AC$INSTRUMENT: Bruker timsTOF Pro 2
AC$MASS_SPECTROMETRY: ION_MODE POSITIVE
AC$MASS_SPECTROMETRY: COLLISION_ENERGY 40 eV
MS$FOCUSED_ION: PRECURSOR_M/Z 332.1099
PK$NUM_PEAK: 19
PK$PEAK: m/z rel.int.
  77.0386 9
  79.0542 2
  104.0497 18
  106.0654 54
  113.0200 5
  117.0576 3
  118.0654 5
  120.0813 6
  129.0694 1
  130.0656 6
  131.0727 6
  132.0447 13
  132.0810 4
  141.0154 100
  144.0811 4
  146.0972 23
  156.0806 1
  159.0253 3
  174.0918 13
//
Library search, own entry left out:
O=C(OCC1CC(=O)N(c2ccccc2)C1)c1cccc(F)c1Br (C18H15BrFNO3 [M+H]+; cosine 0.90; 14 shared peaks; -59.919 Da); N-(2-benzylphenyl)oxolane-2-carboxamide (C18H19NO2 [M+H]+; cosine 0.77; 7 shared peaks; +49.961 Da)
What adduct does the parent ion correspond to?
[M+H]+
neutral_monoisotopic_mass:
331.1020
Which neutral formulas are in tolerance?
C18H15F2NO3 (+1.9 ppm), C10H19F2N3O5S (+3.9 ppm), C12H18ClN5O4 (-6.4 ppm); 64 CHNOPSFCl formulas within 10 ppm
Molecular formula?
C18H15F2NO3
What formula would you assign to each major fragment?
174.0918 C11H12NO+, 141.0154 C7H3F2O+, 132.0447 C8H6NO+, 131.0727 C9H9N+, 130.0656 C9H8N+, 106.0654 C7H8N+, 104.0497 C7H6N+, 77.0386 C6H5+
functional_groups:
ester; lactam; benzene ring; aryl fluoride
Give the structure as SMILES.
c1(F)cccc(F)c1C(=O)OCC1CC(=O)N(c2ccccc2)C1
